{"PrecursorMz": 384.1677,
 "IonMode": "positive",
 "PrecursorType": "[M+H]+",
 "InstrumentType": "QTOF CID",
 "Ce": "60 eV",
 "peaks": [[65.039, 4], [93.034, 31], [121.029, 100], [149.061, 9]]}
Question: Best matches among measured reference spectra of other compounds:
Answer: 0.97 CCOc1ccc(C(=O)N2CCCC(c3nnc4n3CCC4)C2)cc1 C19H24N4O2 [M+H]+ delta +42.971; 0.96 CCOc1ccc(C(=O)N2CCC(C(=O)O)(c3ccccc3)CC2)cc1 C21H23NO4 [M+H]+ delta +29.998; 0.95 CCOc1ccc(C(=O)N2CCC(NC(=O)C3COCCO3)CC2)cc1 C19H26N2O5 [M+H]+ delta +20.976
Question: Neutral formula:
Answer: C19H21N5O4
Question: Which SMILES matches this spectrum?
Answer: CCOc1ccc(C(=O)N2CCOCC2c2noc(-c3cnn(C)c3)n2)cc1
